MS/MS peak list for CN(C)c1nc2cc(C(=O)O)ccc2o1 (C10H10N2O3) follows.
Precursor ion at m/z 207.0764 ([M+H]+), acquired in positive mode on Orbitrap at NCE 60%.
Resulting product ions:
```
65.0385 [52%]
120.0444 [15%] = C7H6NO+
136.0156 [16%]
146.0237 [16%] = C8H4NO2+
147.0553 [21%] = C8H7N2O+
148.0631 [23%] = C8H8N2O+
161.0709 [50%] = C9H9N2O+
163.0265 [14%] = C8H5NO3+
164.0343 [47%] = C8H6NO3+
191.0452 [100%] = C9H7N2O3+
192.0529 [50%] = C9H8N2O3+
207.0765 [16%] = C10H11N2O3+
```
